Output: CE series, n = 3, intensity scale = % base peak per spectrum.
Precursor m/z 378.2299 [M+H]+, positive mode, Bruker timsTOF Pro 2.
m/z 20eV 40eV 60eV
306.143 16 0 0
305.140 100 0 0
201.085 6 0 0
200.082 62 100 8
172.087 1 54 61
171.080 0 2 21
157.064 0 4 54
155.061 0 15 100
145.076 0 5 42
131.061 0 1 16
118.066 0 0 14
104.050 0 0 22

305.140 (C18H17N4O+) dominates at low energy and 155.061 (C10H7N2+) at high energy.
Question: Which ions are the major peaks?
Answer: 305.140 C18H17N4O+; 200.082 C11H10N3O+; 172.087 C10H10N3+; 155.061 C10H7N2+; 145.076 C9H9N2+; 118.066 C8H8N+; 104.050 C7H6N+
Question: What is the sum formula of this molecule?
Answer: C22H27N5O
Question: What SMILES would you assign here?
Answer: CCN(CC)Cc1ccc(NC(=O)c2cccc(Nc3cnn(C)c3)c2)cc1
